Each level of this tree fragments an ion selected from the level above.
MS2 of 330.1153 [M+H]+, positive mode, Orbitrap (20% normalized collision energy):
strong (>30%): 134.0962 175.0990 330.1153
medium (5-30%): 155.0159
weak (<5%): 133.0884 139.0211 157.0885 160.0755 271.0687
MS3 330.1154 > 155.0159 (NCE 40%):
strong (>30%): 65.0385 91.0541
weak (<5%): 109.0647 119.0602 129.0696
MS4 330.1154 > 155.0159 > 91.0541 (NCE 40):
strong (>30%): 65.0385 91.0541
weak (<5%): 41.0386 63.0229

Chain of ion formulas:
C18H20NO3S+ -(C11H13NO)-> C7H7O2S+ -(O2S)-> C7H7+
Chemical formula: C18H19NO3S
What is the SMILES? Cc1ccc(S(=O)(=O)CC(=O)N2c3ccccc3CC2C)cc1
